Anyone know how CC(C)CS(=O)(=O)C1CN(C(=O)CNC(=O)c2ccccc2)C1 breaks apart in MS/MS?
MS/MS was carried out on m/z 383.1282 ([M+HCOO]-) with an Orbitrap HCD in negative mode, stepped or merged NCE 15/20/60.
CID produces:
41.998 ; intensité 2
44.998 ; intensité 36
63.962 ; intensité 62
64.970 ; intensité 4
121.033 ; intensité 57
160.040 ; intensité 8
176.075 ; intensité 14
189.067 ; intensité 10
337.123 ; intensité 100
